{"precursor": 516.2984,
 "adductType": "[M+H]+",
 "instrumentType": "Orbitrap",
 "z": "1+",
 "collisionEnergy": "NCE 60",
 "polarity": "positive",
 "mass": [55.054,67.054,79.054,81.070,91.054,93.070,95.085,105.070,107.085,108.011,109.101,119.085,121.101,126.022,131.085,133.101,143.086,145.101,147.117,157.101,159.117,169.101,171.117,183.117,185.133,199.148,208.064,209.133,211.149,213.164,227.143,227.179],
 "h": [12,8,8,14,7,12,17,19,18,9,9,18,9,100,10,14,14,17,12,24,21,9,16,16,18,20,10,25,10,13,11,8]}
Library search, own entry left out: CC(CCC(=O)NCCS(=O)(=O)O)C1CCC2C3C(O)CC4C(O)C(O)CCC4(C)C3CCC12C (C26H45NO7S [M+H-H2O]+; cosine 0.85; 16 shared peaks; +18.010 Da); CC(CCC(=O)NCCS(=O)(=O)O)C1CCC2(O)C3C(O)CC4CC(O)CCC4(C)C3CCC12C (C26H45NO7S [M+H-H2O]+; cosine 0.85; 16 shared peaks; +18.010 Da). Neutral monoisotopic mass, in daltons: 515.2917. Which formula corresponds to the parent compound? C26H45NO7S. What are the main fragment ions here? 159.117 C12H15+, 157.101 C12H13+, 126.022 C2H8NO3S+. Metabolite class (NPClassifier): Terpenoids > Steroids > Cholane steroids. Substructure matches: amide; alcohol; sulfonic acid; steroid-type tetracycle. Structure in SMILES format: CC(CCC(=O)NCCS(=O)(=O)O)C1CCC2C3C(O)CC4CC(O)CCC4(C)C3CC(O)C12C. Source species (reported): Homo sapiens.
